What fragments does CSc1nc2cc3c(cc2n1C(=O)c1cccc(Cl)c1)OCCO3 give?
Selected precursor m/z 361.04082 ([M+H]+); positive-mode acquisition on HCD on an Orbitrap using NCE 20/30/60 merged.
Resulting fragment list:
110.99943;2.5[C6H4Cl+] 129.00978;19.7 138.99408;100.0[C7H4ClO+] 139.00550;17.6 361.04089;10.3[C17H14ClN2O3S+]
